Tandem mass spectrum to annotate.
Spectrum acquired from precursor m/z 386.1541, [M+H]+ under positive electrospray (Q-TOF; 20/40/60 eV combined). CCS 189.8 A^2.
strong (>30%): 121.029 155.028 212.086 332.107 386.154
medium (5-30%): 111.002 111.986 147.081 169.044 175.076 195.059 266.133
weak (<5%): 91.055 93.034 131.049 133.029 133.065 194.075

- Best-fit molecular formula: C20H23N3O3S
- What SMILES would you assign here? CC1CN(C(=O)c2ccccc2OCC2CC2)CCN1C(=O)c1cscn1
- Substance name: (2S)-4-[2-(cyclopropylmethoxy)benzoyl]-2-methyl-1-(1,3-thiazole-4-carbonyl)piperazine
